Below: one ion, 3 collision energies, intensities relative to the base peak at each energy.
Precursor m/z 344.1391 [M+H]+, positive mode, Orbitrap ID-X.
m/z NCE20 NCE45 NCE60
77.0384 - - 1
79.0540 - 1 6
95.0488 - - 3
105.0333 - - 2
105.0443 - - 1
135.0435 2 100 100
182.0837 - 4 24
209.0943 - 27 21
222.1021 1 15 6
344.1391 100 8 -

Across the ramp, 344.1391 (C21H18N3O2+) is the base peak at the low end and 135.0435 (C8H7O2+) at the high end.
Formula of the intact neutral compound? C21H17N3O2
Candidate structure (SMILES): c1cc(NCc2ccc3c(c2)OCO3)cc(-c2nc3ccccc3[nH]2)c1
